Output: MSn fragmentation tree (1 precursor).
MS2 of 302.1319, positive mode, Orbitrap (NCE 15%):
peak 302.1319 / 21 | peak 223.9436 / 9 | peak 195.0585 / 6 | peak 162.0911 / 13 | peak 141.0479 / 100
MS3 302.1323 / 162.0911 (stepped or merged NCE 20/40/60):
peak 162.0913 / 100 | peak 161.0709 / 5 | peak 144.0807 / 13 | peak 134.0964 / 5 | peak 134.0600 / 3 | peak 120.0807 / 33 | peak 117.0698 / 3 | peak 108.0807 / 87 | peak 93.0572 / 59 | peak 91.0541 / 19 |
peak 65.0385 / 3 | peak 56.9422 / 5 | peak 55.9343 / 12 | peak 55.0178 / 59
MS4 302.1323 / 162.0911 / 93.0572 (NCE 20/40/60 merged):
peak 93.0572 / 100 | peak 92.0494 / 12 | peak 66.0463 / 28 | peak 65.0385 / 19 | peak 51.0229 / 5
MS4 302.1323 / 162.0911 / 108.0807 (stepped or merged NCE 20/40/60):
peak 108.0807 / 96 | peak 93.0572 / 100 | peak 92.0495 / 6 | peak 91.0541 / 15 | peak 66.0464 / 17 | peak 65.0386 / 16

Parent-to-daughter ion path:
C16H20N3OS+, minus C6H8N2S gives C10H12NO+, minus C4H5O gives C6H7N+
C16H20N3OS+, minus C6H8N2S gives C10H12NO+, minus C3H2O gives C7H10N+
Q: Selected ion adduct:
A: [M+H]+
Q: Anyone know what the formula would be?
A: C16H19N3OS
Q: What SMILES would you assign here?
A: Cc1cccc(NC(=O)CCSc2nc(C)cc(C)n2)c1
